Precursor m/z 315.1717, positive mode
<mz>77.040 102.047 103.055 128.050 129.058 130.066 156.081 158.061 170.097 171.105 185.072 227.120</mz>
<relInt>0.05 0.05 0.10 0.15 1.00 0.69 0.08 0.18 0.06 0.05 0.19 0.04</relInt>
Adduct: [M+H]+
Candidate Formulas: C15H29ClF2S (-0.7 ppm), C12H28Cl2N4O (+1.3 ppm), C18H22F4 (-4.3 ppm), C18H22N2O3 (+4.4 ppm), C12H23N6O2P (+7.7 ppm); 37 CHNOPSFCl formulas within 10 ppm
Formula: C18H22N2O3
Fragments: 227.120 C14H15N2O+; 185.072 C11H9N2O+; 158.061 C10H8NO+; 130.066 C9H8N+; 129.058 C9H7N+; 128.050 C9H6N+; 77.040 C6H5+
Diagnostic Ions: 77.040 = phenyl
Groups: amide, methoxy, benzene ring, pyridine, morpholine
Name: 6-[6-(methoxymethyl)-2,2-dimethylmorpholine-4-carbonyl]quinoline
Smiles: COCC1CN(C(=O)c2ccc3ncccc3c2)CC(C)(C)O1
Instrument: Bruker timsTOF Pro 2
Collision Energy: 60 eV
